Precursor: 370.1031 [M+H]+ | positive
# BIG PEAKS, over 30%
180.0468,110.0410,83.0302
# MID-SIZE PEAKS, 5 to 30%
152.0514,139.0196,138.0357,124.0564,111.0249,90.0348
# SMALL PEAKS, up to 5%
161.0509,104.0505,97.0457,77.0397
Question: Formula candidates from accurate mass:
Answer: C18H15N3O6 (-0.7 ppm), C13H16ClN7O4 (+1.6 ppm), C9H23ClF2N5O2PS (-2.3 ppm), C19H16FN3O2S (+3.0 ppm), C10H23F3N3O2PS2 (+10.0 ppm); 124 CHNOPSFCl formulas within 10 ppm
Question: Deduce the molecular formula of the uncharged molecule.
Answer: C19H16FN3O2S
Question: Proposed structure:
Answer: N(C(C)=O)c1ccc(F)c(C(=O)N(c2ccccc2)c2nc(C)cs2)c1
Question: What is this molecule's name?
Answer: 5-acetamido-2-fluoro-N-(4-methyl-1,3-thiazol-2-yl)-N-phenylbenzamide
Question: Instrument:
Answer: Bruker timsTOF Pro 2
Question: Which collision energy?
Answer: 60 eV
